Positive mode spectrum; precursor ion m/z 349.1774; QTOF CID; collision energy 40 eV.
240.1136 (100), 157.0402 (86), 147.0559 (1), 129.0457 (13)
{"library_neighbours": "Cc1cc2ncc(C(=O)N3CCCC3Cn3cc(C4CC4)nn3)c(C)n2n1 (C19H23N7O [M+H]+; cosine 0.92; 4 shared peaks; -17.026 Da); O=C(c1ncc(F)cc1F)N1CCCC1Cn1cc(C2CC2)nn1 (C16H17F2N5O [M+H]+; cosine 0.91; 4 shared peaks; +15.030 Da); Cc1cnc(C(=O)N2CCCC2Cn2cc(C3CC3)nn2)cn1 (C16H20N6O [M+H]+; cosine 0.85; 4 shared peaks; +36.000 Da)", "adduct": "[M+H]+", "formula": "C19H20N6O", "precursor_ion": "C19H21N6O+", "fragments": "240.1136 C14H14N3O+; 157.0402 C9H5N2O+; 129.0457 C8H5N2+", "groups": "amide, benzene ring, pyrrolidine", "smiles": "O=C(c1cccc2nccnc12)N1CCCC1Cn1cc(C2CC2)nn1", "name": "5-[(2S)-2-[(4-cyclopropyl-1H-1,2,3-triazol-1-yl)methyl]pyrrolidine-1-carbonyl]quinoxaline"}
